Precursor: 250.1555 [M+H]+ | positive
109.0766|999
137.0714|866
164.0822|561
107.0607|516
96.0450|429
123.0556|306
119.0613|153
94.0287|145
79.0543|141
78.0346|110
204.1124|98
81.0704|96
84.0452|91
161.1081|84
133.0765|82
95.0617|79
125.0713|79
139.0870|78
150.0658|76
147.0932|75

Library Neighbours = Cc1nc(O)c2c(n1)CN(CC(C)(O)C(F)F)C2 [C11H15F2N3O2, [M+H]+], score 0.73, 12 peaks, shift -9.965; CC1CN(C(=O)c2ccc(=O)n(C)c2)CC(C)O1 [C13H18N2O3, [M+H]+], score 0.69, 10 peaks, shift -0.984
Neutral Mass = 249.1477
Candidate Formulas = C13H19N3O2 (+2.0 ppm), C10H20FN3O3 (-2.6 ppm), C11H24NO3P (-4.6 ppm); 5 CHNOPSFCl formulas within 10 ppm
Formula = C13H19N3O2
Fragments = 164.0822 C8H10N3O+; 137.0714 C7H9N2O+; 123.0556 C6H7N2O+; 119.0613 C7H7N2+; 109.0766 C6H9N2+; 107.0607 C6H7N2+; 96.0450 C5H6NO+; 94.0287 C5H4NO+
Groups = alcohol; tertiary amine; pyrimidine
Name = 6-(2-cyclobutyl-2-hydroxyethyl)-2-methyl-5H,6H,7H-pyrrolo[3,4-d]pyrimidin-4-ol
Smiles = Cc1nc(O)c2c(n1)CN(CC(O)C1CCC1)C2
Instrument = Bruker timsTOF Pro 2
Collision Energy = 40 eV
Ccs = 162.4
